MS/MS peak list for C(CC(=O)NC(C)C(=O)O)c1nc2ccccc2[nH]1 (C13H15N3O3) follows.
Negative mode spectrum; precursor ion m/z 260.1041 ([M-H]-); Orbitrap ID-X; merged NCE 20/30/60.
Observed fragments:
41.0028 [3] = C2HO-
88.0399 [100] = C3H6NO2-
117.0453 [6] = C7H5N2-
130.0530 [9] = C8H6N2-
143.0608 [71] = C9H7N2-
171.0557 [55] = C10H7N2O-
198.1029 [5] = C12H12N3-
216.1135 [7] = C12H14N3O-
242.0927 [3] = C13H12N3O2-
260.1033 [34] = C13H14N3O3-
